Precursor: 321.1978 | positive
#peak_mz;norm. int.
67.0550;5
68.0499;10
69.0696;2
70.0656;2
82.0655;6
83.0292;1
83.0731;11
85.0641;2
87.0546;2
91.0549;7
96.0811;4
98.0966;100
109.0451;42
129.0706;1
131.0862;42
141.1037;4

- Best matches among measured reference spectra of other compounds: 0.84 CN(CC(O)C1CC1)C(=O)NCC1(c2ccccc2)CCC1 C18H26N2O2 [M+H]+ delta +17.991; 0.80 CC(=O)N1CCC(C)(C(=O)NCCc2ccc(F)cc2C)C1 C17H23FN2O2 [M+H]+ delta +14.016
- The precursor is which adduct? [M+H]+
- What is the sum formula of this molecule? C18H25FN2O2
- Annotated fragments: 109.0451 C7H6F+, 98.0966 C6H12N+, 83.0731 C5H9N+, 82.0655 C5H8N+, 68.0499 C4H6N+
- Characteristic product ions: 109.0451 = fluorobenzyl
- Contained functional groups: alcohol, urea, benzene ring, aryl fluoride
- Which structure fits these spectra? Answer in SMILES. CN(CC(O)C1CC1)C(=O)NCC1(c2ccc(F)cc2)CCC1
- Putative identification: 3-(2-cyclopropyl-2-hydroxyethyl)-1-{[1-(4-fluorophenyl)cyclobutyl]methyl}-3-methylurea
- Instrument: Bruker timsTOF Pro 2
- Energy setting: 40 eV
- Collision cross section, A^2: 173.9
